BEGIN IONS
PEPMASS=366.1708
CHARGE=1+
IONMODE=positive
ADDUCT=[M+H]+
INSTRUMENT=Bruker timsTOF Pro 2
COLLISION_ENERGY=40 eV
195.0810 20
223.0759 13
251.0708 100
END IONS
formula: C22H23NO4
smiles: COc1ccc2c(-c3ccccc3)c(C(=O)NC(C)C3CCCO3)oc2c1
name: 6-methoxy-N-[1-(oxolan-2-yl)ethyl]-3-phenyl-1-benzofuran-2-carboxamide
